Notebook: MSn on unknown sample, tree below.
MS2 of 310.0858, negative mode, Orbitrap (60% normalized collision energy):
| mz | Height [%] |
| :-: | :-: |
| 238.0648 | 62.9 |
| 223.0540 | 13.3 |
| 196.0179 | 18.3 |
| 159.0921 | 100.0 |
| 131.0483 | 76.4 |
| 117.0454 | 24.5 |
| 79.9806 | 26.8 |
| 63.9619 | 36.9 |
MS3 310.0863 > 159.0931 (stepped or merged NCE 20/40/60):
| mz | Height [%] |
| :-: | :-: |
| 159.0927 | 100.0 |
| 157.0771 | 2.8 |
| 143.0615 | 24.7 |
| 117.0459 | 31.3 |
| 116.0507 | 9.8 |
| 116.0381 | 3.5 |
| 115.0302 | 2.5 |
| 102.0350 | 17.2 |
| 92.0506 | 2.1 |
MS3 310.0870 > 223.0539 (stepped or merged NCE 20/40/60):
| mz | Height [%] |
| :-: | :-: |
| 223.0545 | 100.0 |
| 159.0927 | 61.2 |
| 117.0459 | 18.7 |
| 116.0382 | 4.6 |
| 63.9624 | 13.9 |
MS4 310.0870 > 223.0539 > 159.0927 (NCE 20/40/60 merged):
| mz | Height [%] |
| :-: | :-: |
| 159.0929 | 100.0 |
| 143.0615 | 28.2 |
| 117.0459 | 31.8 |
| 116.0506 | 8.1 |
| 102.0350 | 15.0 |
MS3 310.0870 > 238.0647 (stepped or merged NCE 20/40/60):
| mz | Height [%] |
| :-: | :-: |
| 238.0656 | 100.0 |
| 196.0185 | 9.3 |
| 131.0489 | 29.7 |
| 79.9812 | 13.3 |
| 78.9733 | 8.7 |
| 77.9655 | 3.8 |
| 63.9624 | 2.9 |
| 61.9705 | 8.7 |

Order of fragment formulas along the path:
C13H16N3O4S- -(C3H5NO4S)-> C10H11N2-
C13H16N3O4S- -(C3H5NO2)-> C10H11N2O2S- -(O2S)-> C10H11N2-
C13H16N3O4S- -(C3H4O2)-> C10H12N3O2S-
What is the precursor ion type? [M-H]-
Best-fit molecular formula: C13H17N3O4S
SMILES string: CC(NS(=O)(=O)c1ccc2c(cnn2C(C)C)c1)C(=O)O
